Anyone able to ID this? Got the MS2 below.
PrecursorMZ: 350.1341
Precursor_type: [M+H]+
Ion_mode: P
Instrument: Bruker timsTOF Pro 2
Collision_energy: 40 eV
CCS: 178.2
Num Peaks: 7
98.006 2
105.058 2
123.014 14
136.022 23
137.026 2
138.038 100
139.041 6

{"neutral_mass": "349.1260", "precursor_ion": "C17H21FN3O2S+", "fragments": "136.022 C7H6NS+", "formula": "C17H20FN3O2S", "rdbe": "9", "groups": "urea; benzene ring; thiazole; aryl fluoride", "smiles": "CC(COc1cccc(F)c1)NC(=O)NC(c1nccs1)C1CC1"}
